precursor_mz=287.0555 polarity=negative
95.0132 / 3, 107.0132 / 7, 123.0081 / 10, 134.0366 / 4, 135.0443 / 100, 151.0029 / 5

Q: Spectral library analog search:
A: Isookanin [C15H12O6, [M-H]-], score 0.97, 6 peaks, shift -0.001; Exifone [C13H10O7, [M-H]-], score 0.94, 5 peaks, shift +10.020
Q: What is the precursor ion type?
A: [M-H]-
Q: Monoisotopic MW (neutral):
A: 288.0634
Q: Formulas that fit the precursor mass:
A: C9H13FN6S2 (+0.2 ppm), C15H12O6 (-2.1 ppm), C11H8F4N4O (-2.2 ppm), C10H21ClO3S2 (+2.5 ppm), C7H14ClFN4O5 (-3.1 ppm); 26 CHNOPSFCl formulas within 5 ppm
Q: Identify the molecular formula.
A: C15H12O6
Q: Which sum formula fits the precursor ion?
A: C15H11O6-
Q: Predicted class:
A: Linear 1,3-diarylpropanoids / Chalcones and dihydrochalcones
Q: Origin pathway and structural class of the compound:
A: Shikimates and Phenylpropanoids; Flavonoids; Chalcones
Q: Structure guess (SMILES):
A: O=C(C=Cc1ccc(O)c(O)c1)c1ccc(O)c(O)c1O
Q: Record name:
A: Okanin
Q: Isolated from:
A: Cacia confusa, Acacia confusa, Bidens pilosa, Bidens frondosa, among others
Q: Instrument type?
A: Orbitrap ID-X
Q: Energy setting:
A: NCE 60
